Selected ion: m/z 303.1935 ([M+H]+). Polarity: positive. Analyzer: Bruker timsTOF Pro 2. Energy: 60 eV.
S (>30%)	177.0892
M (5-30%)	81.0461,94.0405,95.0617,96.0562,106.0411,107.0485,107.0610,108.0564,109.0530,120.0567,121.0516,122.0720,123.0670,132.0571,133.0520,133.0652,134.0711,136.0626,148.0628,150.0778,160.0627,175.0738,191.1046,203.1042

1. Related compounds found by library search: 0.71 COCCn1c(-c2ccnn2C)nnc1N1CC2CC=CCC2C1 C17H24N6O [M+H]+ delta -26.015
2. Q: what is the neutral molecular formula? C15H22N6O
3. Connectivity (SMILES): COCCn1c(-c2ccnn2C)nnc1N1CCC=C(C)C1
4. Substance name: 1-[4-(2-methoxyethyl)-5-(1-methyl-1H-pyrazol-5-yl)-4H-1,2,4-triazol-3-yl]-5-methyl-1,2,3,6-tetrahydropyridine
